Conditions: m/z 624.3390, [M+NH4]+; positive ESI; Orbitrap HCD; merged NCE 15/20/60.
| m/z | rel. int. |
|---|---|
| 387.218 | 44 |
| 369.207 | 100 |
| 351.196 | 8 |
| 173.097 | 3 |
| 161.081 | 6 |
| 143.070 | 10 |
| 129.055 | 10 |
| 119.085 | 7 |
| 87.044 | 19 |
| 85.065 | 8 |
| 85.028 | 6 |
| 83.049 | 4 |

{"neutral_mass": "606.3040", "precursor_ion": "C32H50NO11+", "formula": "C32H46O11", "groups": "ester; lactone; alcohol; methoxy; steroid-type tetracycle", "smiles": "COC1C(O)C(C)OC(OC2C=C3C(OC(C)=O)CC4(O)C(CCC5(C)C(C6=CC(=O)OC6)CCC54O)C3(C)CC2)C1O"}
